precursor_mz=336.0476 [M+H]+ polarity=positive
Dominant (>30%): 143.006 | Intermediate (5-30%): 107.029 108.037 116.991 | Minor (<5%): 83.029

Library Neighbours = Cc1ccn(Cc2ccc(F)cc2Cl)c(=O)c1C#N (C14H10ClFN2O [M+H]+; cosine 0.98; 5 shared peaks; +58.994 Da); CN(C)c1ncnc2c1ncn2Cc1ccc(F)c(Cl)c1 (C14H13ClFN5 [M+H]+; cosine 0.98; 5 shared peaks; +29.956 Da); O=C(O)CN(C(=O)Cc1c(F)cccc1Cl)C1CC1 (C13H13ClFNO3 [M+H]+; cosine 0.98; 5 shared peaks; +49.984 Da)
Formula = C13H15ClFNO4S
Fragments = 143.006 C7H5ClF+; 108.037 C7H5F+; 107.029 C7H4F+
Smiles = c1(Cl)cccc(F)c1COC(=O)CN1CCS(=O)(=O)CC1
Instrument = Bruker timsTOF Pro 2
Collision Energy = 60 eV
Ccs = 178.8
